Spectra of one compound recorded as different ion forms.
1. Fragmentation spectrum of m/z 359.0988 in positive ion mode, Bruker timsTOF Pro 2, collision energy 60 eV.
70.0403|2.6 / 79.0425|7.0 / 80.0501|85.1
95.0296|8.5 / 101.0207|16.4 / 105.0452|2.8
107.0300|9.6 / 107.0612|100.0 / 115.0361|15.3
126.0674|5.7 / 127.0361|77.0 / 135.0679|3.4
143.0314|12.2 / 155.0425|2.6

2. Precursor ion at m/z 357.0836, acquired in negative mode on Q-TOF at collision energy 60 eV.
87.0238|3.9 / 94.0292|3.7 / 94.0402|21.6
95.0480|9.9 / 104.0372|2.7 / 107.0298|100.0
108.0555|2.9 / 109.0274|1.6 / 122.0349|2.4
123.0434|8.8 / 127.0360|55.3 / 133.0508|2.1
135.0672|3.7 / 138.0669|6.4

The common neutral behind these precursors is 358.0915 from 359.0988 as [M+H]+, 358.0909 from 357.0836 as [M-H]-.
Assigned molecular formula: C14H16F2N4O3S
What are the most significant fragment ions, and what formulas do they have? from the [M-H]- precursor, 138.0669 C6H8N3O-; 127.0360 C7H5F2-; 107.0298 C7H4F-; 94.0402 C4H4N3-; 87.0238 C7H3-
Please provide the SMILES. COC1CN(S(=O)(=O)c2cc(C)c(F)cc2F)CC1c1c[nH]nn1
